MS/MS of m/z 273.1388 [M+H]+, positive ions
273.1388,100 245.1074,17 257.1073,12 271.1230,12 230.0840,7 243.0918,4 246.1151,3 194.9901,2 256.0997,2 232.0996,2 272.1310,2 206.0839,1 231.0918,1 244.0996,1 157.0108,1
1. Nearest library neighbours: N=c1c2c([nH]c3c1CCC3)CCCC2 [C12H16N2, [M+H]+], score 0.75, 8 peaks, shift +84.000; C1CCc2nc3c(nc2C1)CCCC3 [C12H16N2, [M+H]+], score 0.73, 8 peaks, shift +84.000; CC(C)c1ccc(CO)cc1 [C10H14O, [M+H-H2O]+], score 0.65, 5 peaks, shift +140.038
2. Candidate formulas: C19H16N2 (+0.6 ppm), C8H21FN4O3S (-1.2 ppm), C11H17F5N2 (+1.2 ppm), C6H15F3N8O (-2.1 ppm), C11H20N4O2S (+3.0 ppm); 9 CHNOPSFCl formulas within 5 ppm
3. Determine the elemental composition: C19H16N2
4. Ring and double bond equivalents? 13
5. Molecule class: Organoheterocyclic compounds > Indoles and derivatives
6. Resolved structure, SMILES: c1ccc2c3ccn4cc5c(cc4c-3nc2c1)CCCC5
7. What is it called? Sempervirene
8. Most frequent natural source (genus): Gelsemium
9. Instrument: Orbitrap ID-X
10. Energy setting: merged NCE 20/60/75
